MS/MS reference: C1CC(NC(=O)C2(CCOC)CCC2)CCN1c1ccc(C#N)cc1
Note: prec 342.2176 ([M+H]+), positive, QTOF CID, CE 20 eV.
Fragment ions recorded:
342.218,0.56 "C20H28N3O2+" / 310.192,0.48 "C19H24N3O+" / 185.108,0.18 "C12H13N2+" / 183.091,0.04 "C12H11N2+" / 141.092,1.00 "C8H13O2+" / 113.097,0.77 "C7H13O+" / 83.086,0.05 "C6H11+" / 81.070,0.35 "C6H9+" / 79.054,0.03 "C6H7+"
